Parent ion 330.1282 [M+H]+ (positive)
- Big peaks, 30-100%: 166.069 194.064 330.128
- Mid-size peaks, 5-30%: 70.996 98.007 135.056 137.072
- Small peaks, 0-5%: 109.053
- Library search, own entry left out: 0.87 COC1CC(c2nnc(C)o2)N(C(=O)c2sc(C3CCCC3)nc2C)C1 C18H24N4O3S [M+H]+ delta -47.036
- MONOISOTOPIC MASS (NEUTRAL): 329.1198
- Composition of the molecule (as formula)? C17H19N3O2S
- Please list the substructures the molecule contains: amide; pyridine; thiazole
- Structural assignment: Cc1nc(C2CCCC2)sc1C(=O)N1CCOc2ccncc21
- Which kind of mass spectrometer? Bruker timsTOF Pro 2
- Energy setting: stepped 20/40/60 eV
